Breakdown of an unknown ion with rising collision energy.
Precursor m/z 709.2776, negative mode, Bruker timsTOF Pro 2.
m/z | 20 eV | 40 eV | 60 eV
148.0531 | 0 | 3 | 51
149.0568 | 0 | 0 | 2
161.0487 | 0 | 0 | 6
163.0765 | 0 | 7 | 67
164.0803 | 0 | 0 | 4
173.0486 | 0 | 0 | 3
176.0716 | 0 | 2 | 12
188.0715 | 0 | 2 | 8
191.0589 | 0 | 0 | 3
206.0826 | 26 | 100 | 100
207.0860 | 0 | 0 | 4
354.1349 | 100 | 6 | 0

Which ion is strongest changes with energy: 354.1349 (C20H20NO5-) at the low end, 206.0826 (C11H12NO3-) at the high end.
1. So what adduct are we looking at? [2M-H]-
2. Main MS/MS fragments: 354.1349 C20H20NO5-, 206.0826 C11H12NO3-, 176.0716 C10H10NO2-, 163.0765 C10H11O2-, 148.0531 C9H8O2-
3. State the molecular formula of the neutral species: C20H21NO5
4. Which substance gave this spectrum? 3-[(6-methoxy-3,4-dihydro-2H-1-benzopyran-3-yl)formamido]-2-phenylpropanoic acid
5. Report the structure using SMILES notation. COc1ccc2c(c1)CC(C(=O)NCC(C(=O)O)c1ccccc1)CO2
